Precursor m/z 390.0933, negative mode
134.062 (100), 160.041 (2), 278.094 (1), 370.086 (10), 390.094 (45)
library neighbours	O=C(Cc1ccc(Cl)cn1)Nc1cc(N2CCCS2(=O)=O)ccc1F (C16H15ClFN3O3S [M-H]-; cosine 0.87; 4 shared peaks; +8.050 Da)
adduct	[M-H]-
candidate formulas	C18H18FN3O4S (+0.9 ppm), C11H15F6N7S (-2.1 ppm), C19H14FN7S (-2.5 ppm); 151 CHNOPSFCl formulas within 10 ppm
formula	C18H18FN3O4S
rdbe	11
smiles	NC(=O)c1ccc(CC(=O)Nc2cc(N3CCCS3(=O)=O)ccc2F)cc1
name	4-({[5-(1,1-dioxo-1lambda6,2-thiazolidin-2-yl)-2-fluorophenyl]carbamoyl}methyl)benzamide
instrument	Bruker timsTOF Pro 2
collision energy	20 eV
ccs	195.8
